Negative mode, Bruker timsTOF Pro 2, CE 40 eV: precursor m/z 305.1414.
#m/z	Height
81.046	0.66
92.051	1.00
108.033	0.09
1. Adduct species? [M-H]-
2. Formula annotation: C18H18N4O
3. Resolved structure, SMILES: [nH]1ncc(C(=O)Nc2ccc(CNc3ccccc3)cc2)c1C
